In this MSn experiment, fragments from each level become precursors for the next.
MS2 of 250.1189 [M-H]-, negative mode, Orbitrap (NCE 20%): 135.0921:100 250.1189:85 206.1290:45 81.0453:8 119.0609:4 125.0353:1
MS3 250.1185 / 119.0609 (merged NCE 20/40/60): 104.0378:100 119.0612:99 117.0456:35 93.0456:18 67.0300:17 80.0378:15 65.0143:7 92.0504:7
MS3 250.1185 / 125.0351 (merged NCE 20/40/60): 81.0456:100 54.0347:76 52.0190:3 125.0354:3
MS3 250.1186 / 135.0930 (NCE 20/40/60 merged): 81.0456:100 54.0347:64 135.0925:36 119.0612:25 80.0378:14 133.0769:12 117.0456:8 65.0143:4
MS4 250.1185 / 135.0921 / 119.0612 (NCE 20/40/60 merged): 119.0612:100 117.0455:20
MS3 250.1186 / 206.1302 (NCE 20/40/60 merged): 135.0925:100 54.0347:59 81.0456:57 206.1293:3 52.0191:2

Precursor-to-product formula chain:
C12H16N3O3-, minus C5H9NO3 gives C7H7N2-
C12H16N3O3-, minus C4H5NO3 gives C8H11N2-, minus CH4 gives C7H7N2-
C12H16N3O3-, minus CO2 gives C11H16N3O-
- Determine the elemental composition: C12H17N3O3
- Deduced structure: CCN1C(=O)CCC(C(=O)O)C1c1ccnn1C
